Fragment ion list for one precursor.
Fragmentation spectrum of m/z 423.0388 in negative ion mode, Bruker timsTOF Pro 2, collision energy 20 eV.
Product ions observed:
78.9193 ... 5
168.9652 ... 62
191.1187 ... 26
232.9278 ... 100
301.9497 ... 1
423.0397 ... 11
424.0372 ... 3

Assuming [M-H]-, what neutral mass results? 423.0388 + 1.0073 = 424.0461 Da.
Elemental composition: C18H21BrN2O3S, +1.1 ppm, RDBE 9.
So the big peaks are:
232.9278 C7H6BrO2S-, loss of C11H14N2O
191.1187 C11H15N2O-, loss of C7H5BrO2S
168.9652 C7H6Br-, loss of C11H14N2O3S
78.9193 Br-, loss of C18H20N2O3S; bromide
Verdict: Cc1cccc(C)c1NC(=O)CN(C)S(=O)(=O)Cc1cccc(Br)c1 (formula C18H21BrN2O3S).
Be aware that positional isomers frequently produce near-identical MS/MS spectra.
